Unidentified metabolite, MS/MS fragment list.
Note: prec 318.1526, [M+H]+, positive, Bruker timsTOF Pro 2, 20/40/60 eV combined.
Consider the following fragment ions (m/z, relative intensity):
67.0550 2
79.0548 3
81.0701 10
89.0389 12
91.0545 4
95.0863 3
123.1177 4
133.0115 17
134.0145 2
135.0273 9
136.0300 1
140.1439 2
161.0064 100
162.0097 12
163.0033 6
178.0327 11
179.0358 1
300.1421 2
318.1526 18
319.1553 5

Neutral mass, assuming [M+H]+: 318.1526 - 1.0073 = 317.1453 Da.
For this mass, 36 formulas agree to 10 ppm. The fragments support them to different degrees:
C18H23NO2S +1.2 ppm, 87%
C10H19N7O5 +1.8 ppm, 87%
C13H24ClN5S +3.9 ppm, 72%
C9H22F2N5O3P +7.9 ppm, 60%
The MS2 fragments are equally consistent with C18H23NO2S and with C10H19N7O5; C18H23NO2S is the formula (+1.2 ppm, RDBE 8).
Assign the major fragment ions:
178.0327 C9H8NOS+, loss of C9H16O
161.0064 C9H5OS+, loss of C9H19NO
135.0273 C8H7S+, loss of C10H17NO2
133.0115 C8H5S+, loss of C10H19NO2
81.0701 C6H9+, loss of C12H15NO2S
Candidate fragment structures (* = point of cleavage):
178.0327 *NC(=O)c1csc2ccccc12
161.0064 *C(=O)c1csc2ccccc12
135.0273 *c1csc2ccccc12
133.0115 *c1csc2ccccc12
Answer: C18H23NO2S, CC(CCO)C1(CNC(=O)c2csc3ccccc23)CCC1
